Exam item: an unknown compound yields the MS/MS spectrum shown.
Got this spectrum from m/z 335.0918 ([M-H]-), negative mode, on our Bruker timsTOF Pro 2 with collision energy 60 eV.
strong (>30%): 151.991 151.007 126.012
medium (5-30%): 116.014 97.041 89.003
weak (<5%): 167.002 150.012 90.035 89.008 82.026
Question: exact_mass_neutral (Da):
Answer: 336.0989
Question: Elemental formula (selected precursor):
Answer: C15H16ClN4O3-
Question: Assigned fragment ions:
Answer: 151.991 C7H3ClNO-, 151.007 C7H4ClN2-, 126.012 C6H5ClN-, 116.014 C7H2NO-, 97.041 C4H5N2O-
Question: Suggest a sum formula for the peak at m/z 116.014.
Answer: C7H2NO-
Question: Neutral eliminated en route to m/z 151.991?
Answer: C8H13N3O2
Question: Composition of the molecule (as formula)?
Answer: C15H17ClN4O3
Question: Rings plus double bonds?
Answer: 9
Question: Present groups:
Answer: amide, pyridine, pyrazole, aryl chloride
Question: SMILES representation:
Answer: N(C(=O)Cc1ccncc1Cl)C1COCC1Oc1cnn(C)c1
